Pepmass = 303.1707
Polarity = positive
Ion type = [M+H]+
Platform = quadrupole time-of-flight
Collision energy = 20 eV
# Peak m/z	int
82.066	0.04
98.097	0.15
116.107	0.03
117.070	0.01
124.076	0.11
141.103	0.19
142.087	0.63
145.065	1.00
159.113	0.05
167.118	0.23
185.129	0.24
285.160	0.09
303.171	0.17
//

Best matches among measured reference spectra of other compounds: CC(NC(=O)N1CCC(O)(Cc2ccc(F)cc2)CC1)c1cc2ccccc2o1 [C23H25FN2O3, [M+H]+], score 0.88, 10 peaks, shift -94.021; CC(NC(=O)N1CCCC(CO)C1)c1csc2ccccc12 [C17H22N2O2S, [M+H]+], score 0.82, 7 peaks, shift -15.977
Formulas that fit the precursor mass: C17H22N2O3 (+1.3 ppm), C10H19FN8O2 (+6.4 ppm), C15H19FN6 (-6.9 ppm), C15H21F3N2O (+9.4 ppm); 21 CHNOPSFCl formulas within 10 ppm
Chemical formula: C17H22N2O3
Which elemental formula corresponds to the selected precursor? C17H23N2O3+
Rings/DBs: 8
Can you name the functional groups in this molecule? alcohol; urea; benzene ring; piperidine; furan
Q: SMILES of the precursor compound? CC(NC(=O)N1CCC(C)(O)CC1)c1cc2ccccc2o1
